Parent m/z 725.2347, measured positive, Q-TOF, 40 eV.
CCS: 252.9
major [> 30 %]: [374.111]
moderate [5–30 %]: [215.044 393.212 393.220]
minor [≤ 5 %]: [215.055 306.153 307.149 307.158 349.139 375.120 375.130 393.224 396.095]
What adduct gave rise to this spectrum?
[2M+Na]+
Which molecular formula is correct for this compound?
C19H17N3O4
Functional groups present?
carboxylic acid; amide; benzene ring; imidazole
Structure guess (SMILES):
O=C(O)C1Cc2ccccc2CN1C(=O)Cn1c(=O)[nH]c2ccccc21
